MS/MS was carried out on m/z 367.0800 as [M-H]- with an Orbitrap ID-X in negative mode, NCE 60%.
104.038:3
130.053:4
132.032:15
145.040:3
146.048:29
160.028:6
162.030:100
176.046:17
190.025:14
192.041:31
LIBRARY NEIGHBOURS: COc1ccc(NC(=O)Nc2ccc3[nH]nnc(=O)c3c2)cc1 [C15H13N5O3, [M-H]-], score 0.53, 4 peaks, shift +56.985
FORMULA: C16H12N6O5
CLASS: Benzimidazoles
SMILES: O=[N+]([O-])c1ccc2nc(COCc3nc4ccc([N+](=O)[O-])cc4[nH]3)[nH]c2c1
